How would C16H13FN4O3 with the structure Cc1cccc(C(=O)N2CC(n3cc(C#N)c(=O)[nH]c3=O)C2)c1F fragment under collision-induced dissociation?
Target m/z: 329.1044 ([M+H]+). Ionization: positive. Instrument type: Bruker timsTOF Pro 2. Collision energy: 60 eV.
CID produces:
strong (>30%): 109.0452 137.0403
medium (5-30%): 83.0292 89.0387
weak (<5%): 95.0255 116.0496
